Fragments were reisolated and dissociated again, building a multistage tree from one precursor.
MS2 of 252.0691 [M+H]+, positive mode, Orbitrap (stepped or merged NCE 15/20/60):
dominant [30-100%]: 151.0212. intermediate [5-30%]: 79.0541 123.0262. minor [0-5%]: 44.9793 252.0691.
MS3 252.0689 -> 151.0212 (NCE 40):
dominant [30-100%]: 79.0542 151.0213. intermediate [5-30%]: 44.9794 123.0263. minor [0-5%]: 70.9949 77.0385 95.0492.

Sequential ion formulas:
C12H14NO3S+ -(C4H7NO2)-> C8H7OS+
{"formula": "C12H13NO3S", "smiles": "C1CCc2sc(C(=O)NC3(C(=O)O)CC3)cc21"}
